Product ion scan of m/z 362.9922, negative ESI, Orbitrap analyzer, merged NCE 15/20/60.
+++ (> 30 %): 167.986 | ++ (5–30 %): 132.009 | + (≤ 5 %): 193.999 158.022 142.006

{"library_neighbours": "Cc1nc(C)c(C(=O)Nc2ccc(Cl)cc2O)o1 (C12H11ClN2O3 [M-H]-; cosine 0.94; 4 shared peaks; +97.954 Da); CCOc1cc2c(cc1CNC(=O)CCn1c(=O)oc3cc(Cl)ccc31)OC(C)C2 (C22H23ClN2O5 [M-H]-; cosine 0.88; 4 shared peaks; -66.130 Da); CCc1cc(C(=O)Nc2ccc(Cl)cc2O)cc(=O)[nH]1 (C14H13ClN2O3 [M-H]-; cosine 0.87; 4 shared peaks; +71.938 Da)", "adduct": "[M-H]-", "candidate_formulas": "C14H9Cl2F3N2O2 (+0.4 ppm), C17H5ClN4O4 (-1.3 ppm), C10H11ClF2O10 (-3.9 ppm), C11H10Cl2N4O6 (+4.8 ppm); 87 CHNOPSFCl formulas within 5 ppm", "formula": "C14H9Cl2F3N2O2", "rdbe": "9", "smiles": "O=C(Nc1cc(Cl)ccc1O)Nc1cc(C(F)(F)F)ccc1Cl"}
